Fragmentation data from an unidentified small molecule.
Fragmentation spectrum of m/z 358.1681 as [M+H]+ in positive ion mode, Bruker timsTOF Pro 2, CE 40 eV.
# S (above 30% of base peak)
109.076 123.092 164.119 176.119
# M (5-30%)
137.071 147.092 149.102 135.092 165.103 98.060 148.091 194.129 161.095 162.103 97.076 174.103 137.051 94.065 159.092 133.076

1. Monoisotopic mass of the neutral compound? 357.1601
2. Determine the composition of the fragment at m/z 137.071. C7H9N2O+
3. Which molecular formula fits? C18H20FN5O2
4. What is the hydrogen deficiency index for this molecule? 11
5. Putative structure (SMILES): Cc1nn(C)cc1C1OCCC1NCc1nc(-c2ccccc2F)no1
